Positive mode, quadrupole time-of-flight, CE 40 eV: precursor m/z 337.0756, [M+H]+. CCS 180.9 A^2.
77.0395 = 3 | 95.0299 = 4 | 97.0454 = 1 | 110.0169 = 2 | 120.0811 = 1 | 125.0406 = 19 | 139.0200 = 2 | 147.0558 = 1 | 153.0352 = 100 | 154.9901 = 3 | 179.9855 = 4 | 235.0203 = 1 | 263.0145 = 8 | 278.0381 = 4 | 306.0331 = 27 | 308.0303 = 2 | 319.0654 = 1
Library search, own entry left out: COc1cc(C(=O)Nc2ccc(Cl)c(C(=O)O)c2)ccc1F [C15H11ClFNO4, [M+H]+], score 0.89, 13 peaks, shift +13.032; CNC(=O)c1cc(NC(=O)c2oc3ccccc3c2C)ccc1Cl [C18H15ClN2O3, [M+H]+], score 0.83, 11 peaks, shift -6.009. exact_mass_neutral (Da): 336.0677. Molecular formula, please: C16H14ClFN2O3. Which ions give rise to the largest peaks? 306.0331 C15H10ClFNO3+; 153.0352 C8H6FO2+; 125.0406 C7H6FO+. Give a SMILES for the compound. CNC(=O)c1cc(NC(=O)c2ccc(F)c(OC)c2)ccc1Cl.
